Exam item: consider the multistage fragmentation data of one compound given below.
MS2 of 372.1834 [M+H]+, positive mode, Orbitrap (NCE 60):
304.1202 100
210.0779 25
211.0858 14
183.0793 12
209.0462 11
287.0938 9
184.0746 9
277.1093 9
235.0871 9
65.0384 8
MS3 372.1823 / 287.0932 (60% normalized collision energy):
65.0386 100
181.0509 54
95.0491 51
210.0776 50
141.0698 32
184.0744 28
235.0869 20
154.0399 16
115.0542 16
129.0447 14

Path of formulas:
C22H22N5O+, minus C5H11N gives C17H11N4O+
Question: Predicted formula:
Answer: C22H21N5O
Question: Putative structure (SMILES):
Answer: Nc1ncnc2c1c(-c1ccc(Oc3ccccc3)cc1)nn2C1CCCC1
